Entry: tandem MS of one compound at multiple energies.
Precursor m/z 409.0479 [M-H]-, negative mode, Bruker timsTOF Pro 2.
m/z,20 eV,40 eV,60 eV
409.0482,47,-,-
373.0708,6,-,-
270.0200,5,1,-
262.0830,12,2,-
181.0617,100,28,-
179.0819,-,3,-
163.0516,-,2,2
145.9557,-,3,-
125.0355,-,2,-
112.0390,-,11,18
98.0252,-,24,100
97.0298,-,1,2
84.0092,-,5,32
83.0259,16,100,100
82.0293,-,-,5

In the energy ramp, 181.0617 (C8H9N2O3-) starts as the base peak and 98.0252 (C4H4NO2-) ends as it.
Formula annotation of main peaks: 262.0830 C12H12N3O4-; 181.0617 C8H9N2O3-; 112.0390 C5H6NO2-; 98.0252 C4H4NO2-; 84.0092 C3H2NO2-; 83.0259 C3H3N2O-. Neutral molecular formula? C17H16Cl2N4O4. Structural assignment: C1C2CN(C(=O)CN3C(=O)CCC3=O)C1C2NC(=O)c1ncc(Cl)cc1Cl.
